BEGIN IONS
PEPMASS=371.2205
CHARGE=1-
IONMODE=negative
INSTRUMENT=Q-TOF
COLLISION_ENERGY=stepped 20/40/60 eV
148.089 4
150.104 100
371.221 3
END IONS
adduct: [M-H]-
formula: C19H28N6O2
fragments: 150.104 C8H12N3-; 148.089 C8H10N3-
groups: urea, piperidine, imidazole
smiles: C1CCCC(c2noc(C(C)NC(=O)N3CCCC(c4ncc[nH]4)C3)n2)C1
